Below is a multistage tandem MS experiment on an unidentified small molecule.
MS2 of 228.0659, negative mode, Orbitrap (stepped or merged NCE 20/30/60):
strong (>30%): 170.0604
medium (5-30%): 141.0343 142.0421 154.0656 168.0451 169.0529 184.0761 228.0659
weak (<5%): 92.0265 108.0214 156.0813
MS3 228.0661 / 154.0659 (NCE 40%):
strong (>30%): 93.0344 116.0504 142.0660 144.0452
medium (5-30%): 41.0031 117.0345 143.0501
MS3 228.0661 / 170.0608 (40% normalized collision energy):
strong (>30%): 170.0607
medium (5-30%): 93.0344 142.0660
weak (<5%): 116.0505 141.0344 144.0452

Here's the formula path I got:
C13H10NO3-, minus C2H2O3 gives C11H8N-
C13H10NO3-, minus C2H2O2 gives C11H8NO-
Precursor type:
[M-H]-
Elemental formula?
C13H11NO3
What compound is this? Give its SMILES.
COc1ccc(-c2cncc(C(=O)O)c2)cc1
